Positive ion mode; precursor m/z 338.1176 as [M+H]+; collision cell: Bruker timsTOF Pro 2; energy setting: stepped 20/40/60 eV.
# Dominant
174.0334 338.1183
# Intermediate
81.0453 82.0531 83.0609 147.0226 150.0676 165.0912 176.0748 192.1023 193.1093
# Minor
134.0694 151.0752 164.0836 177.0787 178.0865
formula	C15H19N3O4S
smiles	COc1cc2c(cc1OC)CN(S(=O)(=O)c1ccnn1C)CC2
